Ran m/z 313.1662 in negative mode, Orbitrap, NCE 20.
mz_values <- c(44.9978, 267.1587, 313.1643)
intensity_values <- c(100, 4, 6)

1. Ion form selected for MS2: [M+HCOO]-
2. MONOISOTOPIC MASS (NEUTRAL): 268.1675
3. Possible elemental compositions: C8H24N6O2S (-0.6 ppm), C15H24O4 (+2.0 ppm), C13H26F2OS (+2.8 ppm); 5 CHNOPSFCl formulas within 5 ppm
4. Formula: C15H24O4
5. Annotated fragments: 44.9978 CHO2-
6. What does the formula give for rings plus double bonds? 4
7. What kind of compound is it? Prenol lipids
8. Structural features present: alcohol
9. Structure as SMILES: CC1(C)CC2C(C1)C1(C)CC13C(O)OCC3(O)C2O
